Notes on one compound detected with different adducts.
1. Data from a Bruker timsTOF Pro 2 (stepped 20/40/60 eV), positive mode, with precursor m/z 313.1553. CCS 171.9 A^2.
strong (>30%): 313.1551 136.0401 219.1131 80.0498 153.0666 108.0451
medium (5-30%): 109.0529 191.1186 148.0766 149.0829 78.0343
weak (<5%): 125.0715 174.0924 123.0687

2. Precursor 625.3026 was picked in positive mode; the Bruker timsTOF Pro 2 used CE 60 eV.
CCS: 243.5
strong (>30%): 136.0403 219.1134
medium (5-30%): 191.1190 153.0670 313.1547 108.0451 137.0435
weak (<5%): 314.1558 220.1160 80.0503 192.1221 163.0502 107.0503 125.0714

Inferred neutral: 312.1480 from 313.1553 as [M+H]+, 312.1477 from 625.3026 as [2M+H]+
Formula: C18H20N2O3
Fragments: from the [M+H]+ precursor, 219.1131 C12H15N2O2+; 153.0666 C7H9N2O2+; 136.0401 C7H6NO2+; 108.0451 C6H6NO+; 80.0498 C5H6N+
Smiles: Cn1ccc(C(=O)NC2CCCC2Oc2ccccc2)cc1=O
